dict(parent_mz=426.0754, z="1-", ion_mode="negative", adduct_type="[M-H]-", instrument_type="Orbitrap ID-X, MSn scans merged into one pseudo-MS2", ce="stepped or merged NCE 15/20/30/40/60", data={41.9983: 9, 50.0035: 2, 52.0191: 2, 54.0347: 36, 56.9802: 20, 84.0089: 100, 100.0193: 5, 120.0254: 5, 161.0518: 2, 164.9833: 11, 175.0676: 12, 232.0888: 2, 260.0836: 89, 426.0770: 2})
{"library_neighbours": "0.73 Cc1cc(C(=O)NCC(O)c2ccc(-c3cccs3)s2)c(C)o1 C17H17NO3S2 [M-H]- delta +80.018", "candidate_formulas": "C21H18FN3O2S2 (+0.5 ppm), C12H25Cl2FN3O6P (-3.6 ppm), C15H20F3N3O4S2 (-4.8 ppm); 129 CHNOPSFCl formulas within 5 ppm", "formula": "C21H18FN3O2S2", "fragments": "260.0836 C13H11FN3O2-, 175.0676 C10H8FN2-, 164.9833 C8H5S2-, 84.0089 C3H2NO2-, 41.9983 CNO-", "diagnostic_ions": "41.9983 = cyanate", "smiles": "Cn1nc(-c2ccc(F)cc2)cc1C(=O)NCC(O)c1ccc(-c2cccs2)s1"}
